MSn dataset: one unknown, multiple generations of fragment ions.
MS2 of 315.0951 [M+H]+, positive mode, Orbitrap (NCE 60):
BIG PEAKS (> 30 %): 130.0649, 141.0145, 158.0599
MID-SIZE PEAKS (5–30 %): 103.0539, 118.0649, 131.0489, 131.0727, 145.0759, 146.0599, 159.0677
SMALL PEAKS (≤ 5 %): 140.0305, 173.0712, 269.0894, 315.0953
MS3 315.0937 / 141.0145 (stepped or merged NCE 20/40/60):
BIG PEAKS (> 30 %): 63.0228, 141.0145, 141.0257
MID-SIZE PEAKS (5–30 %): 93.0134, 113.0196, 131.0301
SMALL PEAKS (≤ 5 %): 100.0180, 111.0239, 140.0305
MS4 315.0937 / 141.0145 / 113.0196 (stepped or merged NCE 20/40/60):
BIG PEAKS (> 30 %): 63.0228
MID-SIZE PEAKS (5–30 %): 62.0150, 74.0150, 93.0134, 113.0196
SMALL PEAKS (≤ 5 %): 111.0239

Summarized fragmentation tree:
C17H13F2N2O2+, minus C10H10N2O gives C7H3F2O+, minus CO gives C6H3F2+
{"formula": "C17H12F2N2O2", "smiles": "c1cc(-c2ccoc2)ncc1CNC(=O)c1c(F)cccc1F"}
